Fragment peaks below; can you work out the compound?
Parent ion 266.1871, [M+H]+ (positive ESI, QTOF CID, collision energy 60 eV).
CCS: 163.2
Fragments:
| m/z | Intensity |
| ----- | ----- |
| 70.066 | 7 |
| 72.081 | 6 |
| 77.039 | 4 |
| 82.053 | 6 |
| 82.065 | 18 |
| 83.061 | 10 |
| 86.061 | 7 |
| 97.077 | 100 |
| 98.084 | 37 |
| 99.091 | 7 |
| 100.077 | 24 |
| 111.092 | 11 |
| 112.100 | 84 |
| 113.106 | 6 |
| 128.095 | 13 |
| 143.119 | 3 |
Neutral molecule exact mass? 265.1790
Which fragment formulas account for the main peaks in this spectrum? 128.095 C6H12N2O+, 112.100 C6H12N2+, 100.077 C5H10NO+, 97.077 C5H9N2+, 82.065 C5H8N+
So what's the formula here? C14H23N3O2
Rings/DBs: 5
Notes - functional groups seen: alcohol, tertiary amine, piperazine
Identify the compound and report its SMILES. C1CN(Cc2noc3c2CCCC3)CC(CO)N1C
